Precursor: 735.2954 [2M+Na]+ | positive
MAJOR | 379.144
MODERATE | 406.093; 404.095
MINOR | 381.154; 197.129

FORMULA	C20H21FN2O3
SMILES	COc1ccc(CNC(=O)C2CCCN2C(=O)c2ccccc2)cc1F
INSTRUMENT	Bruker timsTOF Pro 2
COLLISION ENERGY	20/40/60 eV combined
CCS	257.4
